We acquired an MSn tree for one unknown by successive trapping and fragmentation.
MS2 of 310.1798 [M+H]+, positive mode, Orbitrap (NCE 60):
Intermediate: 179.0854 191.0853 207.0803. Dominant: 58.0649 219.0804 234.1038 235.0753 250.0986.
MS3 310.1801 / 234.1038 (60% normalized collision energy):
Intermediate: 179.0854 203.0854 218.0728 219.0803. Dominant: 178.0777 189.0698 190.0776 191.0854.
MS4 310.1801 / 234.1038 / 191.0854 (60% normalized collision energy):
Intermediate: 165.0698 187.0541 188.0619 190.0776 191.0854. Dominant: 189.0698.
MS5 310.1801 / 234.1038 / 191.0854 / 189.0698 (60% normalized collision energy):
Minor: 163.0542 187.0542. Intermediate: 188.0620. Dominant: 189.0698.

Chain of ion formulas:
C20H24NO2+, minus C3H10NO gives C17H14O+, minus C2H3O gives C15H11+, minus H2 gives C15H9+
formula: C20H23NO2
class: Alkaloids and derivatives > 6,6a-secoaporphines
np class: Alkaloids / Tyrosine alkaloids
name: Atherosperminine
smiles: COc1cc(CCN(C)C)c2ccc3ccccc3c2c1OC
